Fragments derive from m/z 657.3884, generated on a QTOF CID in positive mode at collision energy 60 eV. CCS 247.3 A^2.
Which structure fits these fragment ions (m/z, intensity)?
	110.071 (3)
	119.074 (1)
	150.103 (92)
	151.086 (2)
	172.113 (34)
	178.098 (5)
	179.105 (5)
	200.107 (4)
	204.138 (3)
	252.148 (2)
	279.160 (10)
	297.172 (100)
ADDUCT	[2M+H]+
FORMULA	C18H24N4O2
PRECURSOR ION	C36H49N8O4+
GROUPS	lactam; methoxy; aniline nitrogen; benzene ring; pyrazole
SMILES	COC(C)c1cccc(NC2CCCN(c3cnn(C)c3)C2=O)c1
NAME	3-{[3-(1-methoxyethyl)phenyl]amino}-1-(1-methyl-1H-pyrazol-4-yl)piperidin-2-one
